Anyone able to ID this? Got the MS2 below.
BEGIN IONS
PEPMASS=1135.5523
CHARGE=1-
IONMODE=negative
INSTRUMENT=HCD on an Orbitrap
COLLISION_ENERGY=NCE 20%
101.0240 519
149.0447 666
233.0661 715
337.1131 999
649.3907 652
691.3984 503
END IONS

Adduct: [M+HCOO]-
Formula: C53H86O23
Class: Prenol lipids
Smiles: CC1OC(OC2C(OC(=O)C34CCC(C)(C)CC3C3=CCC5C6(C)CC(O)C(OC7OC(CO)C(O)C(O)C7O)C(C)(CO)C6CCC5(C)C3(C)CC4)OC(CO)C(O)C2O)C(O)C(O)C1OC1OCC(O)C(O)C1O
Name: Polygalasaponin F
